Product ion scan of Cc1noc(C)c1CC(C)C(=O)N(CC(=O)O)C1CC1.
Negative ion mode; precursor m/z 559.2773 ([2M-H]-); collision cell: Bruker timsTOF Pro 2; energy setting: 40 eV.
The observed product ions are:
| m/z | rel. int. |
|---|---|
| 279.135 | 100 |
| 235.145 | 7 |
| 194.119 | 5 |
| 164.072 | 25 |
| 126.092 | 9 |
| 114.056 | 22 |
Collision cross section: 232.0
